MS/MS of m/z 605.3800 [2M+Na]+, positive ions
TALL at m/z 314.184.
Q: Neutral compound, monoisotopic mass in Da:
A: 291.1947
Q: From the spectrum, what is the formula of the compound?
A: C16H25N3O2
Q: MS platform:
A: Bruker timsTOF Pro 2
Q: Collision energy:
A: 20 eV
Q: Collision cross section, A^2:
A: 247.5
